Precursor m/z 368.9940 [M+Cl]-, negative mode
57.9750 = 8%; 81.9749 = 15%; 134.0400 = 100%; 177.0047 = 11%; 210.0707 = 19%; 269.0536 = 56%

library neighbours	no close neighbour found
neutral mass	334.0246
formula	C15H11FN2O2S2
smiles	NS(=O)(=O)c1ccc(-c2sncc2-c2ccc(F)cc2)cc1
instrument	Orbitrap ID-X
collision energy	NCE 60%
